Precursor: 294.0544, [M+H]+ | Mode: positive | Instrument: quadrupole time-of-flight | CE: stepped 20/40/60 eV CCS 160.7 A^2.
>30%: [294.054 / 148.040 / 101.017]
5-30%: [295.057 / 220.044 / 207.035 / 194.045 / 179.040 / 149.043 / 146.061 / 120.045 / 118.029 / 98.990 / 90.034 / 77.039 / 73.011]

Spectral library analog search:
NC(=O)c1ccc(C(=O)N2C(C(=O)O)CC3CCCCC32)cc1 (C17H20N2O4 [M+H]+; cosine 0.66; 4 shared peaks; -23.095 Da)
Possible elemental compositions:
C12H11N3O4S (+0.3 ppm), C10H13FNO6P (+2.3 ppm), C7H18Cl2N3O3P (+2.9 ppm), C7H12ClN7O2S (+3.2 ppm), C9H18ClF2NOS2 (-5.2 ppm); 55 CHNOPSFCl formulas within 10 ppm
Formula:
C12H11N3O4S
Precursor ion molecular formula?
C12H12N3O4S+
Fragment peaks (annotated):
194.045 C9H8NO4+, 148.040 C8H6NO2+, 101.017 C3H5N2S+
Any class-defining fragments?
77.039 = phenyl
Structure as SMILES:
c1(NC(=O)c2snnc2C)cccc(OCC(=O)O)c1
